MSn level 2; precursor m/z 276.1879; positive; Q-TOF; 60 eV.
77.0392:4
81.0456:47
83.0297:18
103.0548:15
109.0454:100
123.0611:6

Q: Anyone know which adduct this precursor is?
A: [M+H]+
Q: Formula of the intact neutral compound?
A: C16H22FN3
Q: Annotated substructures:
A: secondary amine, benzene ring, imidazole, aryl fluoride
Q: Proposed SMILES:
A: CC(C)(C)CC(NCc1ncc[nH]1)c1ccc(F)cc1
